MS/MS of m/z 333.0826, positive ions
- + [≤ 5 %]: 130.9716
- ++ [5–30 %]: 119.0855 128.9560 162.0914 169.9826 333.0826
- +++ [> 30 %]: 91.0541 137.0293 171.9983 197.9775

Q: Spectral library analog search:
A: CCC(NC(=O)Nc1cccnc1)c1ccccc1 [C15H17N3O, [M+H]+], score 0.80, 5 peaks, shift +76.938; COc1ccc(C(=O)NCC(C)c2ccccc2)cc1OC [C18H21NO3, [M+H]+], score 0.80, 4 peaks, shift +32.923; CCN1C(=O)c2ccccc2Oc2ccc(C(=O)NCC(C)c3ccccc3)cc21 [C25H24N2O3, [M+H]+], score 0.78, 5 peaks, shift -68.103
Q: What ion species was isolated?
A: [M+H]+
Q: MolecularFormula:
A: C17H17ClN2OS
Q: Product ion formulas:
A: 197.9775 C8H5ClNOS+; 171.9983 C7H7ClNS+; 91.0541 C7H7+
Q: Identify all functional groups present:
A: amide; benzene ring; thiophene; aryl chloride
Q: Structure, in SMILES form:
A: CC(CNC(=O)c1cc2sc(Cl)cc2n1C)c1ccccc1
Q: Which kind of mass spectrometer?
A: Orbitrap ID-X
Q: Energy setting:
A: merged NCE 20/30/60
